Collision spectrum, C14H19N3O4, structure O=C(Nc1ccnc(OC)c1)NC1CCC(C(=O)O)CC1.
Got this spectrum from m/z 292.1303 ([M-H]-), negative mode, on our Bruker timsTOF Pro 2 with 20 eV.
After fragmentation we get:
108.0330:59[C5H4N2O-] 123.0558:999[C6H7N2O-] 125.0603:131[C7H9O2-] 168.0667:479[C8H10NO3-] 292.1307:385[C14H18N3O4-]
